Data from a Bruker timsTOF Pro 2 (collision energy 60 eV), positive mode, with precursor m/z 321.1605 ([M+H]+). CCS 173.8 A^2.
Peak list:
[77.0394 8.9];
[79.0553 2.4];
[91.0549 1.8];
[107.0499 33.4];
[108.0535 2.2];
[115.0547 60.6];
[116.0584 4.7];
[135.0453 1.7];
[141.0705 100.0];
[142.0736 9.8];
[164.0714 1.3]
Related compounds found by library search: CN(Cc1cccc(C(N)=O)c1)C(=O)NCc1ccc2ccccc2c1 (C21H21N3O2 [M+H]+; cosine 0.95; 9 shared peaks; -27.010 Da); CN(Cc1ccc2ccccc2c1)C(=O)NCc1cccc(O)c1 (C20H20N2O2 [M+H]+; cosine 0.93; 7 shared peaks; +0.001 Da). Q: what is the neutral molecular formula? C20H20N2O2. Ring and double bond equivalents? 12. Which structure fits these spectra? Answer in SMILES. CN(Cc1cccc(O)c1)C(=O)NCc1cccc2ccccc12.
